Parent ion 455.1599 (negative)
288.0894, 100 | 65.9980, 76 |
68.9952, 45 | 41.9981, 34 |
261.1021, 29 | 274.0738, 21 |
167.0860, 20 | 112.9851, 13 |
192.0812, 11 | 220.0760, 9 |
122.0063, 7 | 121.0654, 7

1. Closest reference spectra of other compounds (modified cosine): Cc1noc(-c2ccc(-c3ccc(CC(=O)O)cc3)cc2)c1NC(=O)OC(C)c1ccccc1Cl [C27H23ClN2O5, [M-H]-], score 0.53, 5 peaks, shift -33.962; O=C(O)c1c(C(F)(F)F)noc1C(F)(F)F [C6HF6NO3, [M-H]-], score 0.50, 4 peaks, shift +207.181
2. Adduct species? [M-H]-
3. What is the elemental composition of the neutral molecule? C27H24N2O5
4. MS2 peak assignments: 261.1021 C17H13N2O-, 167.0860 C13H11-, 121.0654 C8H9O-, 65.9980 C3NO-, 41.9981 CNO-
5. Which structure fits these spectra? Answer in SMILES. C(=O)(Nc1c(C)noc1-c1ccc(-c2ccc(CC(=O)O)cc2)cc1)OC(C)c1ccccc1
6. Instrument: Orbitrap ID-X
7. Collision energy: NCE 60
